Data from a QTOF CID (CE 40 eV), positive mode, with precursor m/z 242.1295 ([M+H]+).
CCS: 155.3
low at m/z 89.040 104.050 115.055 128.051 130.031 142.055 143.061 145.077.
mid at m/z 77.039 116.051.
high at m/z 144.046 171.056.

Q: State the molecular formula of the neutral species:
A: C14H15N3O
Q: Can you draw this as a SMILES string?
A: O=C(NCC1CC1)c1c[nH]nc1-c1ccccc1
